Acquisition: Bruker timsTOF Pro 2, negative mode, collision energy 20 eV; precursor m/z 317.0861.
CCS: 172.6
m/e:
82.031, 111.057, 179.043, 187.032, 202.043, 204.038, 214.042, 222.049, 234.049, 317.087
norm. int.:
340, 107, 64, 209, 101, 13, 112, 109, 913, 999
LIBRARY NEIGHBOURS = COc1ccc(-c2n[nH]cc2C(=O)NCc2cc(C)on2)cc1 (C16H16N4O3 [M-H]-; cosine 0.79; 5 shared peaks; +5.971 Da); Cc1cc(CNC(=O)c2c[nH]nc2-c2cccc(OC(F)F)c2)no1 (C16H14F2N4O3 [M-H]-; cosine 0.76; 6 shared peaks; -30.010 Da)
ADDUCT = [M-H]-
FORMULA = C15H12F2N4O2
GROUPS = amide, benzene ring, pyrazole, aryl fluoride
SMILES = c1ccc(F)c(-c2n[nH]cc2C(=O)NCc2cc(C)on2)c1F
